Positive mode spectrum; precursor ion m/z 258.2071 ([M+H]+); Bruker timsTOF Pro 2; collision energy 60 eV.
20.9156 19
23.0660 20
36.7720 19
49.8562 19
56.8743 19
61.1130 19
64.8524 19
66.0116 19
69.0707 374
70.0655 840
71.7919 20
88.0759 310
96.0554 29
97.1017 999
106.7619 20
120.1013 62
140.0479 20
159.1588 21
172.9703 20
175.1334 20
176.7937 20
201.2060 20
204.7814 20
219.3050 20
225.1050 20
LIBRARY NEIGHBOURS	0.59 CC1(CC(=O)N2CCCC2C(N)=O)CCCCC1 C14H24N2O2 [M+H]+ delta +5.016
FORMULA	C14H27NO3
FRAGMENTS	120.1013 C5H14NO2+, 97.1017 C7H13+, 88.0759 C4H10NO+, 70.0655 C4H8N+, 69.0707 C5H9+
SMILES	COCC(O)CN(C)C(=O)CC1(C)CCCCC1
